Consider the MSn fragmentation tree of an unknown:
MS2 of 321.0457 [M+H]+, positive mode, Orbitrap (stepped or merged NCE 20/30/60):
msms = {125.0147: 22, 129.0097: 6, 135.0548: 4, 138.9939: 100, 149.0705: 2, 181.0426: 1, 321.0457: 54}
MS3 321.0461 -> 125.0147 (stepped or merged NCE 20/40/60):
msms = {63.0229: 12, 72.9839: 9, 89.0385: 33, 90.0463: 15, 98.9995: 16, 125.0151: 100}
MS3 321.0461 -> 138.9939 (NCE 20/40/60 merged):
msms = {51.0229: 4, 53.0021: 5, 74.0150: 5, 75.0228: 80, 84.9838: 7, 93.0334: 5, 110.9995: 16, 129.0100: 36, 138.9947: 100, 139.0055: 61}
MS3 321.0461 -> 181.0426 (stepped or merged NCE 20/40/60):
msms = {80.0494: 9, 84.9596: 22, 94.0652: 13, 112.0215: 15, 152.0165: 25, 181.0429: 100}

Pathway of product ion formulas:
C15H14ClN2O2S+ -(C8H8N2O2S)-> C7H6Cl+
C15H14ClN2O2S+ -(C8H10N2OS)-> C7H4ClO+
C15H14ClN2O2S+ -(C7H5ClO)-> C8H9N2OS+
{"formula": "C15H13ClN2O2S", "smiles": "O=C(CSc1nc(=O)[nH]c2c1CCC2)c1ccc(Cl)cc1"}
